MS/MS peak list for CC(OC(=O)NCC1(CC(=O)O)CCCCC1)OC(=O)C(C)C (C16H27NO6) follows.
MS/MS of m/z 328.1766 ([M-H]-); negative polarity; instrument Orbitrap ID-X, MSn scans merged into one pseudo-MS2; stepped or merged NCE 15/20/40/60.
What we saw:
196.0974 89 | 87.0447 33 | 41.9983 100
